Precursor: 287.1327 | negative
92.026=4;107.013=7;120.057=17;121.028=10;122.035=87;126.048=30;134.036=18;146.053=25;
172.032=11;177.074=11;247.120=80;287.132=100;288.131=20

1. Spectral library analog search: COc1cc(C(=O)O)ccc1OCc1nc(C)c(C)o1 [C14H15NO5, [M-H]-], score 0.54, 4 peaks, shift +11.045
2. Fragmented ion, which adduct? [M-H]-
3. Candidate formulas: C12H18F2N4O2 (+0.7 ppm), C14H22ClFN2O (-1.7 ppm), C15H20N4S (-3.1 ppm), C11H22F2O6 (+5.3 ppm), C8H14F2N10 (+10.0 ppm); 21 CHNOPSFCl formulas within 10 ppm
4. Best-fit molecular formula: C12H18F2N4O2
5. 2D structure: n1cc(NC(=O)N(C)CC(O)C2CC2)c(C(F)F)n1C
6. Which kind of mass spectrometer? Bruker timsTOF Pro 2
7. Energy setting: stepped 20/40/60 eV
8. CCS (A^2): 173.3
